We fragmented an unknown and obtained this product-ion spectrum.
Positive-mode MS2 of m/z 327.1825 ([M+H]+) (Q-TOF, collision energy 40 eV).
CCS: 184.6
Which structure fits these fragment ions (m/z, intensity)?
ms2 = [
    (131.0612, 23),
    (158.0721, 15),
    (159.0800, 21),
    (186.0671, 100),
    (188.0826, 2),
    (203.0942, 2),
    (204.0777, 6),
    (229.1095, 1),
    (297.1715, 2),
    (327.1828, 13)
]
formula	C18H22N4O2
smiles	CNc1ncnc2cc(C(=O)N3CCCC3C3CCCO3)ccc12
